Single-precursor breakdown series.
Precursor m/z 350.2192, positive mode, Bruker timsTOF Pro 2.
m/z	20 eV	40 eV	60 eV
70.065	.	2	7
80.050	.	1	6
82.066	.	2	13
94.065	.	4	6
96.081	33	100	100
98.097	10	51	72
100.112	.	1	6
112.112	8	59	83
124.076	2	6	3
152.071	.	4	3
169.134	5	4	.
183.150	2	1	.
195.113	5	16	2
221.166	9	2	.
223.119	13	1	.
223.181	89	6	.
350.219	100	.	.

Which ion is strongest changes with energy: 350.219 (C17H28N5O3+) at the low end, 96.081 (C6H10N+) at the high end.
1. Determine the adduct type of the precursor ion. [M+H]+
2. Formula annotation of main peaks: 223.181 C13H23N2O+; 223.119 C10H15N4O2+; 112.112 C7H14N+; 98.097 C6H12N+; 96.081 C6H10N+; 82.066 C5H8N+
3. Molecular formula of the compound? C17H27N5O3
4. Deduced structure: C1CC(n2cc(C(=O)OC)nn2)CCN1CC(=O)N1CCC(C)CC1
